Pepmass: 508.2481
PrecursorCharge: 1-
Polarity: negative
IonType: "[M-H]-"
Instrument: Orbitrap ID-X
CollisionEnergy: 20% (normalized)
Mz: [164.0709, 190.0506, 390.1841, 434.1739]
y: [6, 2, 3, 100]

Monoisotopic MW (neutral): 509.2560
Formula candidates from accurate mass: C25H40Cl2F3N3 (+0.5 ppm), C19H38ClFN9O2P (-1.0 ppm), C25H39N3O6S (-1.1 ppm), C22H40FN3O7S (-3.4 ppm), C15H40N7O10P (-4.0 ppm); 108 CHNOPSFCl formulas within 5 ppm
Which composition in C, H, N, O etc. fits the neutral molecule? C25H39N3O6S
Looking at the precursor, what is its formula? C25H38N3O6S-
Fragment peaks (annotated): 434.1739 C21H28N3O5S-; 164.0709 C9H10NO2-
What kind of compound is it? Carboxylic acids and derivatives / Amino acids, peptides, and analogues
Any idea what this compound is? Boc-Met-Leu-Phe-OH
Structure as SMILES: c1cccc(CC(NC(=O)C(CC(C)C)NC(=O)C(CCSC)NC(=O)OC(C)(C)C)C(=O)O)c1
